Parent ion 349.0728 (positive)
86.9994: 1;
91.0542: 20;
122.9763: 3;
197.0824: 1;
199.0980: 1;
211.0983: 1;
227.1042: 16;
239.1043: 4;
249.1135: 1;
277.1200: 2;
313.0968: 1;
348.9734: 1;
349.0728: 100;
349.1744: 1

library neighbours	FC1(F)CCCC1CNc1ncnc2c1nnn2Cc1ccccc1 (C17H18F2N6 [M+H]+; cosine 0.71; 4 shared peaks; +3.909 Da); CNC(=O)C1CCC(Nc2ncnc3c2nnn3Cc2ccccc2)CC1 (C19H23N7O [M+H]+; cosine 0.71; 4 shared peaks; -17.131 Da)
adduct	[M+H]+
formula	C15H14Cl2N6
precursor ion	C15H15Cl2N6+
smiles	ClC1(Cl)CC1CNc1ncnc2c1nnn2Cc1ccccc1
instrument	Orbitrap ID-X
collision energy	NCE 20%
